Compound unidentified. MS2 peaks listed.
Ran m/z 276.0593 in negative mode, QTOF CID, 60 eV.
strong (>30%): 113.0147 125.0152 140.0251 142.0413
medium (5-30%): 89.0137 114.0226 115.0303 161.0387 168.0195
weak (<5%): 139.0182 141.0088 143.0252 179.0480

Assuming [M-H]-, what neutral mass results? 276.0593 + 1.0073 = 277.0666 Da.
A 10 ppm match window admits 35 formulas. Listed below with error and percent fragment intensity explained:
C13H9F2N3O2 +1.1 ppm, 100%
C16H8FN3O +5.2 ppm, 100%
C13H12FN3OS -7.0 ppm, 100%
Fragment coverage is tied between C13H9F2N3O2 and C16H8FN3O; the assignment is C13H9F2N3O2 (+1.1 ppm, RDBE 10).
Fragment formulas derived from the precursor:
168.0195 C9H2N3O-, loss of C4H6F2O
143.0252 C8H3N2O-, loss of C5H5F2NO
142.0413 C8H4N3-, loss of C5H4F2O2
140.0251 C8H2N3-, loss of C5H6F2O2
115.0303 C7H3N2-, loss of C6H5F2NO2
114.0226 C7H2N2-, loss of C6H6F2NO2
113.0147 C7HN2-, loss of C6H7F2NO2
ID: O=C(Nc1ccc2[nH]c(C(F)F)nc2c1)c1ccco1  FORMULA: C13H9F2N3O2
